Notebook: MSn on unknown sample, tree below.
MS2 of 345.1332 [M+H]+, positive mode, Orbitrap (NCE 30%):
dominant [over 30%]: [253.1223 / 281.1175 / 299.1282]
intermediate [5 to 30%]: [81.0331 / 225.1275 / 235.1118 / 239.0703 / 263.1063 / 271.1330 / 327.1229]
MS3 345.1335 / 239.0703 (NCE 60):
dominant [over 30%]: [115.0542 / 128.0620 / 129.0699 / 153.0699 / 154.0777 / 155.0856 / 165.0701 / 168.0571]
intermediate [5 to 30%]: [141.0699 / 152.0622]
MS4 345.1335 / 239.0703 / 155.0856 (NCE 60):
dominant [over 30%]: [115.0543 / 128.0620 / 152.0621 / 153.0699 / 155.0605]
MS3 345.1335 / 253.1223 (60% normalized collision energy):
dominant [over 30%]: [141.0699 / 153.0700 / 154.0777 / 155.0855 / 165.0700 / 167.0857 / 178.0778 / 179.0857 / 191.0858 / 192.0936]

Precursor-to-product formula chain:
C19H21O6+, minus C4H10O3 gives C15H11O3+, minus C3O3 gives C12H11+
C19H21O6+, minus C2H4O4 gives C17H17O2+
So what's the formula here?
C19H20O6
How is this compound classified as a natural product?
Terpenoids; Diterpenoids; Colensane and Clerodane diterpenoids
Q: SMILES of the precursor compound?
CC1C(O)C2OC(=O)C3=C2C(CCC3)C12CC(c1ccoc1)OC2=O
Identified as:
Teucrin A
Most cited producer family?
Lamiaceae
